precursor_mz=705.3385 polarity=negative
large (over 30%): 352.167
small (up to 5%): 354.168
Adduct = [2M-H]-
Neutral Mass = 353.1739
Formula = C20H23N3O3
Fragments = 352.167 C20H22N3O3-
Instrument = Bruker timsTOF Pro 2
Collision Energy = 40 eV
Ccs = 255.5
